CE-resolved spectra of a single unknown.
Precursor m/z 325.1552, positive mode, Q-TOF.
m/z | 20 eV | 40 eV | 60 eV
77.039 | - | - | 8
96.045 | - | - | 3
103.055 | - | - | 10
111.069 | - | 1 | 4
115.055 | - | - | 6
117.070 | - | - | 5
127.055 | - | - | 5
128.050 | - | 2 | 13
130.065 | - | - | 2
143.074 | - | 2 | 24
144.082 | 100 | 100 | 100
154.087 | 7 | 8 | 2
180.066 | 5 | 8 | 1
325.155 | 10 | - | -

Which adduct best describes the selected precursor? [M+H]+
Fragment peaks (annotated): 144.082 C10H10N+, 143.074 C10H9N+, 128.050 C9H6N+
What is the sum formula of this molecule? C19H20N2O3
Resolved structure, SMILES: COc1cc(NC(=O)Cc2cn(C)c3ccccc23)cc(OC)c1
